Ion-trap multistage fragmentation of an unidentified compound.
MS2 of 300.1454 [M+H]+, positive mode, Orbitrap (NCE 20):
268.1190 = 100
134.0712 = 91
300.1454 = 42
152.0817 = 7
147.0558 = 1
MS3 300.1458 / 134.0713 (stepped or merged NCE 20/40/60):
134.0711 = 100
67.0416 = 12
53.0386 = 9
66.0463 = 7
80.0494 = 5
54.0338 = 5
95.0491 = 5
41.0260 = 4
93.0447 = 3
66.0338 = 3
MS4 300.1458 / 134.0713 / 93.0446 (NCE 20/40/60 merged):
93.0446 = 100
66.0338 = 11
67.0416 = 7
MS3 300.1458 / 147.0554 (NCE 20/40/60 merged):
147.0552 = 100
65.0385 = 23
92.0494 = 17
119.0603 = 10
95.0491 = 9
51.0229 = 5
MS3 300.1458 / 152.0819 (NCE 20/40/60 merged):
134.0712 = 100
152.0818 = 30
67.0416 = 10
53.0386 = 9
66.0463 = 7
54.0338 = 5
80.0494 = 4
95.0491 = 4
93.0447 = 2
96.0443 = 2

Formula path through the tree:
C15H18N5O2+, minus C8H10N2O2 gives C7H8N3+, minus C2H3N gives C5H5N2+
C15H18N5O2+, minus C7H11N3O gives C8H7N2O+
C15H18N5O2+, minus C8H8N2O gives C7H10N3O+
Which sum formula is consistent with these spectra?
C15H17N5O2
Give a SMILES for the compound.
COCc1nc2n(n1)CC(Nc1nc3ccccc3o1)CC2
